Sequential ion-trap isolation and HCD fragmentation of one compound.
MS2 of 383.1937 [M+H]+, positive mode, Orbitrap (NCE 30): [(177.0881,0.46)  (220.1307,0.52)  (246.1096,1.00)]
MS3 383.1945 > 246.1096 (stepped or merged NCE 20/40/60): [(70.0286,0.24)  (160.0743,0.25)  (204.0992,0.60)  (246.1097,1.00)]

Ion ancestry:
C18H23N8O2+ -(C8H11NO)-> C10H12N7O+
{"formula": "C18H22N8O2", "smiles": "CCOc1ccc(NC(=O)N2CCN(c3ncnc4c3nnn4C)CC2)cc1"}
